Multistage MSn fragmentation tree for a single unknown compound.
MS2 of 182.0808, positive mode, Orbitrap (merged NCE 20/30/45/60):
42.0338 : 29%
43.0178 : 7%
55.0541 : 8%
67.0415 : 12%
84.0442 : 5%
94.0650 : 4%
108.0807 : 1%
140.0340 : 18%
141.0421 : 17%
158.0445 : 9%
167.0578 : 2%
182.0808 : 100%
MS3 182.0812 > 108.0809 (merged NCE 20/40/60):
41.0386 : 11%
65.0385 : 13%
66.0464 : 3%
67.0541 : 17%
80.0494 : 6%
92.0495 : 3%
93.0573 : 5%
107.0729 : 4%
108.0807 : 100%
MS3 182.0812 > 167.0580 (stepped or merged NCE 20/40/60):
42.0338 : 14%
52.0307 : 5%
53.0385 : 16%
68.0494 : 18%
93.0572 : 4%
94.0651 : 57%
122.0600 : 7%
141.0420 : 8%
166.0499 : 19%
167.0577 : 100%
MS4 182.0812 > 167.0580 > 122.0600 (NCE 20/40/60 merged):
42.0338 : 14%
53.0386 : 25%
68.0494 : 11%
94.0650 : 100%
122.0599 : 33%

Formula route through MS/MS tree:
C9H12NO3+ -(C2H2O3)-> C7H10N+
C9H12NO3+ -(CH3)-> C8H9NO3+ -(CHO2)-> C7H8NO+
- Which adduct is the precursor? [M+H]+
- Chemical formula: C9H11NO3
- Please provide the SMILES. Cc1nc(CC2CC2)oc1C(=O)O
- What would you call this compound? 2-(cyclopropylmethyl)-4-methyl-1,3-oxazole-5-carboxylic acid
